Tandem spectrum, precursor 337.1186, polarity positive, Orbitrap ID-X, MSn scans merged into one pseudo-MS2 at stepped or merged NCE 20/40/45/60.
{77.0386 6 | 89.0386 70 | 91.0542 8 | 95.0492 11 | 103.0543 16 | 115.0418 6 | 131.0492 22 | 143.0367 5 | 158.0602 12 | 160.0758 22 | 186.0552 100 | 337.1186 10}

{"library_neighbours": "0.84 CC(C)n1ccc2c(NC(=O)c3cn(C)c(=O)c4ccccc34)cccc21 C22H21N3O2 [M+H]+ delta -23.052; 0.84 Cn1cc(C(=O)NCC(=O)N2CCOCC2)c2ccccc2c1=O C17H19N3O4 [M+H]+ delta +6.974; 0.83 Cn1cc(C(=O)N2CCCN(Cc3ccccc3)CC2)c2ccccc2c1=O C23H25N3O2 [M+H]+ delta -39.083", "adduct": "[M+H]+", "formula": "C19H16N2O4", "precursor_ion": "C19H17N2O4+", "diagnostic_ions": "77.0386 = phenyl", "rdbe": "13", "groups": "amide, benzene ring, pyridine", "smiles": "Cn1cc(C(=O)Nc2ccc3c(c2)OCCO3)c2ccccc2c1=O", "name": "CeMMEC1"}
